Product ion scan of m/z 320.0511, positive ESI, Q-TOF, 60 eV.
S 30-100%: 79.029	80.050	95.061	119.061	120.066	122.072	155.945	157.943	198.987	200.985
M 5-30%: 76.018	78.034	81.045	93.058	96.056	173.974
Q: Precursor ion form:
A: [M+H]+
Q: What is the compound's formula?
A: C13H14BrN5
Q: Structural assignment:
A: C1CN(c2ncccn2)CCN1c1ccc(Br)cn1
Q: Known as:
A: 2-[4-(5-bromopyridin-2-yl)piperazin-1-yl]pyrimidine
